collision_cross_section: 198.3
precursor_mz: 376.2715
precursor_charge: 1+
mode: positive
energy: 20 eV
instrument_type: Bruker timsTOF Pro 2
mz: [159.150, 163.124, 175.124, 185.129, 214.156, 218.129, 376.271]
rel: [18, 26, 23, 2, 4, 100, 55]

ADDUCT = [M+H]+
FORMULA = C20H33N5O2
GROUPS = alcohol, tertiary amine, urea, pyridine, piperazine, pyrrolidine
SMILES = Cc1ccc(CNC(=O)N2CCN(CCO)C(C)(C)C2)c(N2CCCC2)n1
NAME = 4-(2-hydroxyethyl)-3,3-dimethyl-N-{[6-methyl-2-(pyrrolidin-1-yl)pyridin-3-yl]methyl}piperazine-1-carboxamide
